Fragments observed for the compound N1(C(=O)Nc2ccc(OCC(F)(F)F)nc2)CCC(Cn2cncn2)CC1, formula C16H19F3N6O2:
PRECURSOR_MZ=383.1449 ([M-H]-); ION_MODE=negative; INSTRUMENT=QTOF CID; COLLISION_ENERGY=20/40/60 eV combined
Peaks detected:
Intense at m/z 256.1211, 300.1347, 383.1450.
Moderate at m/z 135.0206.
Faint at m/z 119.0253, 147.0565, 175.0882, 187.0878, 299.1262.
